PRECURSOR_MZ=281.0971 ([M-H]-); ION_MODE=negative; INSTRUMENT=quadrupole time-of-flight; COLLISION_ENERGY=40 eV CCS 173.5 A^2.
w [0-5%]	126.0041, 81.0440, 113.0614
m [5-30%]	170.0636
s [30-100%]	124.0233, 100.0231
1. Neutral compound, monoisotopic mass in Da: 282.1038
2. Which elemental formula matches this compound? C13H18N2O3S
3. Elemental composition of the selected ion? C13H17N2O3S-
4. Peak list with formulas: 124.0233 C6H6NS-
5. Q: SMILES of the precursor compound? CCCC(C)(NC(=O)c1csc(C2CC2)n1)C(=O)O
